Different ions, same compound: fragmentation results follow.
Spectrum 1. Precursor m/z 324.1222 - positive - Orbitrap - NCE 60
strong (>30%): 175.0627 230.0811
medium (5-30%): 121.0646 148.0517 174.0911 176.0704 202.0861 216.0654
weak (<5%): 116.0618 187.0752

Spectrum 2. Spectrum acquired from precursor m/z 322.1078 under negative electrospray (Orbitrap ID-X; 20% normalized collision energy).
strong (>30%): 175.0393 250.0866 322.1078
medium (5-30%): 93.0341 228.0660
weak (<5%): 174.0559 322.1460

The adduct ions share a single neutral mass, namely 323.1149 from 324.1222 as [M+H]+; 323.1151 from 322.1078 as [M-H]-.
Identify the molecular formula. C19H17NO4
Give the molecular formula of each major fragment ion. from the [M-H]- precursor, 250.0866 C16H12NO2-, 228.0660 C13H10NO3-, 93.0341 C6H5O-
Structure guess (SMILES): Cc1cc(=O)oc2cc(NC(=O)C(C)Oc3ccccc3)ccc12
Title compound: N-(4-methyl-2-oxo-2H-chromen-7-yl)-2-phenoxypropanamide
